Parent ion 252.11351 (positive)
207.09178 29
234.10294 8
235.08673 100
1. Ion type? [M+H]+
2. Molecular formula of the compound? C15H13N3O
3. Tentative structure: NC1N=C(c2ccccc2)c2ccccc2NC1=O
4. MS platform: Orbitrap ID-X
5. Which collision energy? NCE 20%
